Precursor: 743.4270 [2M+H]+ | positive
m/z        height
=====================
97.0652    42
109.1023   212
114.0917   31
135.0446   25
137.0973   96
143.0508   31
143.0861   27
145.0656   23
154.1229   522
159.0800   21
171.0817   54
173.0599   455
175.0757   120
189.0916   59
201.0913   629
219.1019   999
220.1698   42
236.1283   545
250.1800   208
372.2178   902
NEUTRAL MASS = 371.2097
FORMULA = C22H29NO4
FRAGMENTS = 372.2178 C22H30NO4+, 236.1283 C13H18NO3+, 219.1019 C13H15O3+, 201.0913 C13H13O2+, 154.1229 C9H16NO+
RDBE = 9
SMILES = O=C(CC1CC2CCC1C2)NCC1(c2ccc3c(c2)OCO3)CCOCC1
INSTRUMENT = Bruker timsTOF Pro 2
COLLISION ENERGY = 60 eV
CCS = 282.0
